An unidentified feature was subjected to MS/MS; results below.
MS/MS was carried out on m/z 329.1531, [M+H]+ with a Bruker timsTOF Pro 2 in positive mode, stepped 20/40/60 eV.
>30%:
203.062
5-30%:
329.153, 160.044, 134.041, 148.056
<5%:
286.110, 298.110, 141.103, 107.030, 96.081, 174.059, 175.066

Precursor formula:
C16H18FN6O+
What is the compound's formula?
C16H17FN6O
Connectivity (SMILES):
Cc1cc(C(=O)N(C)Cc2nncn2C)nn1-c1ccc(F)cc1
Name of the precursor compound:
1-(4-fluorophenyl)-N,5-dimethyl-N-[(4-methyl-4H-1,2,4-triazol-3-yl)methyl]-1H-pyrazole-3-carboxamide
